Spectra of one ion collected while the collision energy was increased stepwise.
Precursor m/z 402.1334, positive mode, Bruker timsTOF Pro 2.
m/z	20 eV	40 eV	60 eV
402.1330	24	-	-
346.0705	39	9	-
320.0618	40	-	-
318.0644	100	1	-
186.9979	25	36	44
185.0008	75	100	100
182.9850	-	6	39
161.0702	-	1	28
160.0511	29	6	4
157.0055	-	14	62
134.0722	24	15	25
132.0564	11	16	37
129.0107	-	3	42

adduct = [M+H]+
fragments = 346.0705 C15H13ClN5O3+, 185.0008 C8H6ClO3+, 182.9850 C8H4ClO3+, 157.0055 C7H6ClO2+, 129.0107 C6H6ClO+
formula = C19H20ClN5O3
smiles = COc1cc(C(=O)Nc2ccc(-n3cnnn3)cc2)cc(Cl)c1OCC(C)C
